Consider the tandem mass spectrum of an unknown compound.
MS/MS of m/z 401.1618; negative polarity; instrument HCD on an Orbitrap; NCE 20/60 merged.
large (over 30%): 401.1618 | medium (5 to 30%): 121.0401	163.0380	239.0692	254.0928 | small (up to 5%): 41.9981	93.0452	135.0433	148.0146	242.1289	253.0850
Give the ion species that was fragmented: [M-H]-
Write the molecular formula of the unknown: C23H22N4O3
Structural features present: amide; benzene ring; pyrimidine
In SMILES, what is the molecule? CC(NC(=O)c1cn(C)c2c(=O)n(Cc3ccccc3)c(=O)[nH]c12)c1ccccc1
